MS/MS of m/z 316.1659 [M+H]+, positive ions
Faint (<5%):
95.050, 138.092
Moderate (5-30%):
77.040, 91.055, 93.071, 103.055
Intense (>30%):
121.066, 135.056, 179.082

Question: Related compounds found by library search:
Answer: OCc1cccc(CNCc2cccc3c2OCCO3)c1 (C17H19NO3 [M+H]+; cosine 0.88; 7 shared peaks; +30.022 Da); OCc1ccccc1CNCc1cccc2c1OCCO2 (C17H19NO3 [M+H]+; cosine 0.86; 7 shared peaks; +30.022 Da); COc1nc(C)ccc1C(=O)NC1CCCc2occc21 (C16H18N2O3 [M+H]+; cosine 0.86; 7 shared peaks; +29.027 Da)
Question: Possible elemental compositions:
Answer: C17H21N3O3 (+1.1 ppm), C13H25F3NO2P (+3.6 ppm), C14H28ClF2NS (-4.1 ppm), C16H26ClNO3 (-4.8 ppm); 34 CHNOPSFCl formulas within 10 ppm
Question: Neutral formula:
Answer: C17H21N3O3
Question: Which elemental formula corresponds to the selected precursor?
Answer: C17H22N3O3+
Question: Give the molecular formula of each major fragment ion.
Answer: 179.082 C9H11N2O2+; 135.056 C7H7N2O+; 121.066 C8H9O+; 93.071 C7H9+; 91.055 C7H7+
Question: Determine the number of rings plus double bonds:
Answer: 9
Question: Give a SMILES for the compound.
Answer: CC1Cc2c(C(=O)N3CCCc4occc4C3)n[nH]c2C(C)O1
Question: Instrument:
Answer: Bruker timsTOF Pro 2
Question: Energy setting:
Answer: 40 eV
Question: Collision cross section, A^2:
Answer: 174.0
